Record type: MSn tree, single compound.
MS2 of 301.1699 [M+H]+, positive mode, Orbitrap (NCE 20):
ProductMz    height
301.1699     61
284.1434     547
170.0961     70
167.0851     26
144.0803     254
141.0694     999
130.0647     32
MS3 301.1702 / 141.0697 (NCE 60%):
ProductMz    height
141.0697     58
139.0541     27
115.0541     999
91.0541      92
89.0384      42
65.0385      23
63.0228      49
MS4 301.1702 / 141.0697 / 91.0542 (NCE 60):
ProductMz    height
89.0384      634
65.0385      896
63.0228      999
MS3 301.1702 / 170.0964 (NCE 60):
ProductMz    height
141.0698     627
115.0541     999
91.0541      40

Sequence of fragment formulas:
C21H21N2+, minus C10H12N2 gives C11H9+, minus C4H2 gives C7H7+
C21H21N2+, minus C9H9N gives C12H12N+
- Candidate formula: C21H20N2
- Structure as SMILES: c12ccccc1[nH]cc2CCNCc1cccc2ccccc12
